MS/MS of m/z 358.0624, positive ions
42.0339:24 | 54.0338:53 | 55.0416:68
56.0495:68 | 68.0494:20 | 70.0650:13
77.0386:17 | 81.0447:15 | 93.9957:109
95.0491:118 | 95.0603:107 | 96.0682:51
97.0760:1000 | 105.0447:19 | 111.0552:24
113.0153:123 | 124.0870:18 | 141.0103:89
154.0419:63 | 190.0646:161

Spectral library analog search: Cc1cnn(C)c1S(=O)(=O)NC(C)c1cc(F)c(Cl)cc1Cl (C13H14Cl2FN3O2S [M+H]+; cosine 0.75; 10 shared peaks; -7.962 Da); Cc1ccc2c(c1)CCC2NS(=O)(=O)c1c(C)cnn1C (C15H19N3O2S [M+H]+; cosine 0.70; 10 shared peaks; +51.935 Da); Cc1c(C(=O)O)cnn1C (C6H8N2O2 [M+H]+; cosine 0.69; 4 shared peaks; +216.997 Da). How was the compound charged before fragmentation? [M+H]+. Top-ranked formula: C14H16ClN3O4S. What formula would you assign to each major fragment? 190.0646 C6H12N3O2S+, 154.0419 C8H9ClN+, 141.0103 C7H6ClO+, 113.0153 C6H6Cl+, 97.0760 C5H9N2+, 96.0682 C5H8N2+, 95.0603 C5H7N2+, 93.9957 CH4NO2S+. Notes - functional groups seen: carboxylic acid, sulfonamide, benzene ring, pyrazole, aryl chloride. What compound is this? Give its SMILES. Cc1cnn(C)c1S(=O)(=O)N(C)C(C(=O)O)c1ccccc1Cl. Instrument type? Orbitrap ID-X. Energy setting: NCE 60.
